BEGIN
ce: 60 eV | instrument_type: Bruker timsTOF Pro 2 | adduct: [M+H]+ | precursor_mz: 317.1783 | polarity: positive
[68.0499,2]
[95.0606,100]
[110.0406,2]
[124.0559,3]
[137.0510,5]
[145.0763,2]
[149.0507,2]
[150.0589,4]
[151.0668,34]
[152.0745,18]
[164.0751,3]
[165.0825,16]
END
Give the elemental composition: C17H21FN4O
Inferred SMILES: CCCN1CCN(C(=O)Cc2ccn(C)n2)c2cc(F)ccc21
